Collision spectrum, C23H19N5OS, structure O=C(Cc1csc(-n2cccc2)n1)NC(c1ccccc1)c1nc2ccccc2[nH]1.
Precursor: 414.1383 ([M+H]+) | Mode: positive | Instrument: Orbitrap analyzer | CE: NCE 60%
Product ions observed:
mz = 98.9898, 163.0324, 191.0274, 206.0839, 207.0917
Height = 3, 10, 4, 15, 100
label = -, C8H7N2S+, C9H7N2OS+, C14H10N2+, C14H11N2+
